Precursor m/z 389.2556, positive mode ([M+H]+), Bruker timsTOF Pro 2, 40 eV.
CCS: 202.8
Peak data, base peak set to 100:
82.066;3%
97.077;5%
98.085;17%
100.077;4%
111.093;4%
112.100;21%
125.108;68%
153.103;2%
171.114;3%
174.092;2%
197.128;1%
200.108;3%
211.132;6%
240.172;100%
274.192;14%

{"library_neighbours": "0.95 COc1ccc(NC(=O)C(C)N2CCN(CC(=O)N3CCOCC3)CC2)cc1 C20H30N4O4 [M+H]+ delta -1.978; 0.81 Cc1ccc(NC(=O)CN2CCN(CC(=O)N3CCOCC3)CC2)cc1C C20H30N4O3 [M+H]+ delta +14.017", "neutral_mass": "388.2474", "formula": "C21H32N4O3", "fragments": "274.192 C16H24N3O+; 240.172 C12H22N3O2+; 125.108 C7H13N2+; 112.100 C6H12N2+; 98.085 C5H10N2+", "diagnostic_ions": "100.077 = methylene-morpholinium", "groups": "amide; tertiary amine; benzene ring; piperazine; morpholine", "smiles": "Cc1ccc(C)c(NC(=O)C(C)N2CCN(CC(=O)N3CCOCC3)CC2)c1"}
